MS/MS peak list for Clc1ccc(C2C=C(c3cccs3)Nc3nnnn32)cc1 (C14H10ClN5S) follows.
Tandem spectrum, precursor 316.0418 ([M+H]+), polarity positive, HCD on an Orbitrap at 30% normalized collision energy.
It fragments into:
109.0102 529
124.0211 314
137.0149 181
138.0101 904
165.0211 247
259.0214 274
273.0248 999
316.0419 234
